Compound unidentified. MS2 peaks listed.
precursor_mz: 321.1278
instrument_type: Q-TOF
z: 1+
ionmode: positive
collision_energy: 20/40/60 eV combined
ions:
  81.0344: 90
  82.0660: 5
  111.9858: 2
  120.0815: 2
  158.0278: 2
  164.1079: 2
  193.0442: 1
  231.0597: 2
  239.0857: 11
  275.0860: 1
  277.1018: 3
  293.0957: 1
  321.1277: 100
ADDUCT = [M+H]+
NEUTRAL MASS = 320.1195
PRECURSOR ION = C16H21N2O3S+
FORMULA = C16H20N2O3S
SMILES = CCOC(=O)c1csc(C2CCN(Cc3ccco3)CC2)n1
NAME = ethyl 2-{1-[(furan-2-yl)methyl]piperidin-4-yl}-1,3-thiazole-4-carboxylate
